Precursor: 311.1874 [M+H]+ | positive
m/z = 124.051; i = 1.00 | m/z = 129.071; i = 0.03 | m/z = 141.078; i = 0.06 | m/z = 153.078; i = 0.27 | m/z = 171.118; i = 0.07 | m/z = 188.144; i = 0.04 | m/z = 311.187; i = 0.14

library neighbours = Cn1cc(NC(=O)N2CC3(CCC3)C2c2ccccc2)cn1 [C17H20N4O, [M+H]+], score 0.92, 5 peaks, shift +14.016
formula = C18H22N4O
rdbe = 10
smiles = Cn1cc(NC(=O)N2CC3CCCCC32c2ccccc2)cn1
name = N-(1-methyl-1H-pyrazol-4-yl)-6-phenyl-7-azabicyclo[4.2.0]octane-7-carboxamide
instrument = Bruker timsTOF Pro 2
collision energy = 20 eV
ccs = 171.9
